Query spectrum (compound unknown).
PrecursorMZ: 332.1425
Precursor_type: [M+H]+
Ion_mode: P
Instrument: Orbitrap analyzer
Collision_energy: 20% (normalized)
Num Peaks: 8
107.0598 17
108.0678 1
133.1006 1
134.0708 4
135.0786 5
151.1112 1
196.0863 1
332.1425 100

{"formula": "C17H21N3O2S", "smiles": "Cc1cc(C)c(C)c(S(=O)(=O)N2CCc3ncncc3C2)c1C"}
